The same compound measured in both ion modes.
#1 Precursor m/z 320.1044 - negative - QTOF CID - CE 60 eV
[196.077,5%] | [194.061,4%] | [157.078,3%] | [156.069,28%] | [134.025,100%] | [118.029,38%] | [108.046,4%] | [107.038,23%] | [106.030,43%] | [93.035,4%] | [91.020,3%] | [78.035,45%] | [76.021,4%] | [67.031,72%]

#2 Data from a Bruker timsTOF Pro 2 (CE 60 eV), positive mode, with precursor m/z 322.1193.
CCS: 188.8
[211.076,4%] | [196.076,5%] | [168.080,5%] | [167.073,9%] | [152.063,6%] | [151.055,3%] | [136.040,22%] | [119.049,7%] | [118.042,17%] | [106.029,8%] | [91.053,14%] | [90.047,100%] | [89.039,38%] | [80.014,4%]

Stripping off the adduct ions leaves 321.1117 from 320.1044 as [M-H]-, 321.1120 from 322.1193 as [M+H]+.
- Assigned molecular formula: C18H15N3O3
- Which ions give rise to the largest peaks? from the [M-H]- precursor, 134.025 C7H4NO2-; 118.029 C7H4NO-; 106.030 C6H4NO-; 78.035 C5H4N-; 67.031 C3H3N2-
- Putative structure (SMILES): O=C(Nc1ccc2c(c1)OCO2)c1ccc(Cn2ccnc2)cc1
- Compound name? N-(1,3-dioxaindan-5-yl)-4-[(1H-imidazol-1-yl)methyl]benzamide
